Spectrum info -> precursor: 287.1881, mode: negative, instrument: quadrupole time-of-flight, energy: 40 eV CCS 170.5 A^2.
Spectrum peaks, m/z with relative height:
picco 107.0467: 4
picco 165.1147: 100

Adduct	[M-H]-
Candidate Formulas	C16H24N4O (+1.3 ppm), C16H32S2 (+2.9 ppm), C14H29N2O2P (-4.5 ppm), C15H28O5 (+5.9 ppm); 8 CHNOPSFCl formulas within 10 ppm
Formula	C16H24N4O
Fragments	165.1147 C8H13N4-
Smiles	CN1CCN(C(=O)CC2=CCCCC2)CC1c1ncc[nH]1
